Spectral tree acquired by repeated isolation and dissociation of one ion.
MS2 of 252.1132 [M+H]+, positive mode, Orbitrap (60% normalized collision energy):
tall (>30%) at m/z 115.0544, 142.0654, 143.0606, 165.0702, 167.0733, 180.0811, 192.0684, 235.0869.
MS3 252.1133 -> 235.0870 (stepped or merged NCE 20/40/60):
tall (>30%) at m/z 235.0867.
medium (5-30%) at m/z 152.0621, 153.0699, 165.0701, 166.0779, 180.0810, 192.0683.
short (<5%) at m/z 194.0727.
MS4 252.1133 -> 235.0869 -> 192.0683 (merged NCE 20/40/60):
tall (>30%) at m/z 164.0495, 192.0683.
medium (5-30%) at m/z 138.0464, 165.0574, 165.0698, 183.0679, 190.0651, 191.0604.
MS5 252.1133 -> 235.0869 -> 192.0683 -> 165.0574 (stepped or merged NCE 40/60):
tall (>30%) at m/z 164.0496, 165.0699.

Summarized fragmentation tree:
C15H14N3O+ -(H3N)-> C15H11N2O+ -(C2H3O)-> C13H8N2+ -(CHN)-> C12H7N+
Formula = C15H13N3O
Smiles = Cc1ccc(-c2cc(-c3ccco3)nc(N)n2)cc1
Name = 4-(Furan-2-yl)-6-(4-methylphenyl)pyrimidin-2-amine
